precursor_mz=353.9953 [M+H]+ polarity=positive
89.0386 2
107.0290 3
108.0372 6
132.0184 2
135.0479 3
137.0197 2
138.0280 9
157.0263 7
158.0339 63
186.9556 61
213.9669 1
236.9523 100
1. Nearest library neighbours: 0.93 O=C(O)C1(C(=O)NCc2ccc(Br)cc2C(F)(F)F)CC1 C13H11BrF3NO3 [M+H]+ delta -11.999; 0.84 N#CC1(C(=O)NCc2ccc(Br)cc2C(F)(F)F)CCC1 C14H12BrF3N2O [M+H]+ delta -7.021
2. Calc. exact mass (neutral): 352.9874
3. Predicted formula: C12H11BrF3NO3
4. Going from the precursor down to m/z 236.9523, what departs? C4H7NO3
5. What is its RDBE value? 6
6. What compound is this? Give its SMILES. CC(C(=O)O)C(=O)NCc1ccc(Br)cc1C(F)(F)F
7. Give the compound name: 2-({[4-bromo-2-(trifluoromethyl)phenyl]methyl}carbamoyl)-2-methylacetic acid
8. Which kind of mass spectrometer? Bruker timsTOF Pro 2
9. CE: 60 eV
10. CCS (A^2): 166.3
